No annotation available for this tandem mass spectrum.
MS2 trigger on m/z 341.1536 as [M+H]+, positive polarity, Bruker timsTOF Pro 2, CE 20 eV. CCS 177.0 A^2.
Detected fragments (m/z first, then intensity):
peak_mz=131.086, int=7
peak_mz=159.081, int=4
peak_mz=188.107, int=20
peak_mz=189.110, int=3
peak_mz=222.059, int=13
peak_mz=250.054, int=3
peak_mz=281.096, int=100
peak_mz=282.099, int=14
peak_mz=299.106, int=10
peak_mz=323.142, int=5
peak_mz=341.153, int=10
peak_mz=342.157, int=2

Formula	C16H24N2O4S
Groups	carboxylic acid; sulfonamide; benzene ring; pyrrolidine
Smiles	c1(C)ccc(C2CN(S(=O)(=O)N(C)C(C)C)CC2C(=O)O)cc1
